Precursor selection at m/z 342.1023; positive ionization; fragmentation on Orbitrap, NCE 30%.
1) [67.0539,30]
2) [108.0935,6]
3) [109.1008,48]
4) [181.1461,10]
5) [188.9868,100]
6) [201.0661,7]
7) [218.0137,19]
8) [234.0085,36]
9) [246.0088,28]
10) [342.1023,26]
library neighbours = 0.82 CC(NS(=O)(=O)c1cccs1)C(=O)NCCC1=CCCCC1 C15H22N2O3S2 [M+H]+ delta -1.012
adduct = [M+H]+
formula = C17H21Cl2NO2
fragments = 234.0085 C9H10Cl2NO2+, 188.9868 C8H7Cl2O+, 109.1008 C8H13+
smiles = CC(Oc1ccc(Cl)cc1Cl)C(=O)NCCC1=CCCCC1
